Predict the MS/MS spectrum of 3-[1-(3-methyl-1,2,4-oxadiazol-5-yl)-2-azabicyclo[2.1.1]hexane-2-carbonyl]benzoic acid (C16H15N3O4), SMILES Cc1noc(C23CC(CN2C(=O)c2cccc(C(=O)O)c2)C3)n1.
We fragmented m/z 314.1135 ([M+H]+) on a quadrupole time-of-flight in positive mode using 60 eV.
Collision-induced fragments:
65.039 (41.9) [C5H5+]
75.023 (10.4) [C6H3+]
80.049 (2.1) [C5H6N+]
93.034 (20.9) [C6H5O+]
103.018 (10.2) [C7H3O+]
121.029 (100.0) [C7H5O2+]
149.024 (38.5) [C8H5O3+]
